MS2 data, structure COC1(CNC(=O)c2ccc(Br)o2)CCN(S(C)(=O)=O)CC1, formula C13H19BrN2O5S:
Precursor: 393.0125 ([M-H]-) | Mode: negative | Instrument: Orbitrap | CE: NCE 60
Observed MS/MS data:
mz: 93.9962, 78.9852, 78.9182, 63.9618, 41.9980
Int.: 147, 123, 1000, 39, 28
ann: CH4NO2S-, CH3O2S-, Br-, O2S-, CNO-
